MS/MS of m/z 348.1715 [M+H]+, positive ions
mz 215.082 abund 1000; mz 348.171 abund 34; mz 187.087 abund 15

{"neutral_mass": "347.1634", "formula": "C21H21N3O2", "fragments": "215.082 C12H11N2O2+", "name": "1-(3-methyl-2,3-dihydro-1H-indol-1-yl)-4-(5-phenyl-1,3,4-oxadiazol-2-yl)butan-1-one", "smiles": "CC1CN(C(=O)CCCc2nnc(-c3ccccc3)o2)c2ccccc21", "instrument": "Bruker timsTOF Pro 2", "collision_energy": "20 eV", "ccs": "189.3"}
